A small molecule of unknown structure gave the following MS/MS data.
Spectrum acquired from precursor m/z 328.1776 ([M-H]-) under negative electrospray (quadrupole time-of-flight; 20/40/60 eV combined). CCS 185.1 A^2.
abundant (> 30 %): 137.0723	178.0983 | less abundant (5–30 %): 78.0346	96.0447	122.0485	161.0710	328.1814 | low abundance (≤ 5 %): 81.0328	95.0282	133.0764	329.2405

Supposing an [M-H]- ion, M works out to 328.1776 + 1.0073 = 329.1849 Da.
Got 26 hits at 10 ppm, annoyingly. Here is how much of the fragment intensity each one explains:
C17H23N5O2 -0.9 ppm, 98%
C12H24ClN9 +1.7 ppm, 98%
C14H24FN5O3 -4.4 ppm, 99%
C15H28N3O3P -5.9 ppm, 99%
C15H22F3N5 +6.5 ppm, 99%
Coverage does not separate C17H23N5O2 from C15H22F3N5; the formula is C17H23N5O2 (-0.9 ppm, RDBE 9).
Fragment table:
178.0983 C9H12N3O-, loss of C8H10N2O
161.0710 C9H9N2O-, loss of C8H13N3O
137.0723 C7H9N2O-, loss of C10H13N3O
133.0764 C8H9N2-, loss of C9H13N3O2
96.0447 C5H6NO-, loss of C12H16N4O
78.0346 C5H4N-, loss of C12H18N4O2
Assigned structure CCC(NC(=O)N1CCCC(c2nc(C)no2)C1)c1ccncc1; molecular formula C17H23N5O2.
